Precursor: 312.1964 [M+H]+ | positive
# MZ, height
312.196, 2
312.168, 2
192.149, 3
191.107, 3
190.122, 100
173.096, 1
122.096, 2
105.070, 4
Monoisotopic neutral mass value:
311.1885
Possible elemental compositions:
C12H27ClFN5O (+1.0 ppm), C11H27FN5O2P (+1.6 ppm), C20H25NO2 (+1.9 ppm), C10H26FN7OS (-4.0 ppm); 11 CHNOPSFCl formulas within 5 ppm
Give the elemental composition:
C20H25NO2
Main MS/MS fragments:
191.107 C12H15O2+; 190.122 C12H16NO+; 105.070 C8H9+
Structural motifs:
amide, benzene ring
What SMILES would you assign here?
c1ccccc1CCNC(=O)CCCOc1ccc(C)cc1C
Which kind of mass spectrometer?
Orbitrap ID-X
Collision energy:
20% (normalized)
